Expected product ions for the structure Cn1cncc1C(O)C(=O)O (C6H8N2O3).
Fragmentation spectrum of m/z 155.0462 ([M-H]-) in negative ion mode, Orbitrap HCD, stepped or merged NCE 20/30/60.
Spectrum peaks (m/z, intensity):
[155.0460, 100]
[109.0404, 28]
[72.9926, 3]
[67.0297, 3]
[81.0453, 3]
